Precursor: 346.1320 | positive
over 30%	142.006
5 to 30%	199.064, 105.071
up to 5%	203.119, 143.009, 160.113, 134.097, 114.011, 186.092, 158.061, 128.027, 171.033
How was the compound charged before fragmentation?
[M+H]+
Which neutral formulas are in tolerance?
C9H22ClFN7O2P (+0.6 ppm), C18H20ClN3O2 (+0.9 ppm), C14H13F2N9 (-4.3 ppm), C11H19N7O4S (+8.1 ppm); 64 CHNOPSFCl formulas within 10 ppm
Formula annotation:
C18H20ClN3O2
Parent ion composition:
C18H21ClN3O2+
Peak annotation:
203.119 C12H15N2O+; 199.064 C9H12ClN2O+; 160.113 C11H14N+; 142.006 C6H5ClNO+; 105.071 C8H9+
Output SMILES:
Cn1cc(Cl)cc1C(=O)N1CCCNC(=O)C1Cc1ccccc1
Which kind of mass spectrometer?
Bruker timsTOF Pro 2
Energy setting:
40 eV
Collision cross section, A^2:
177.2
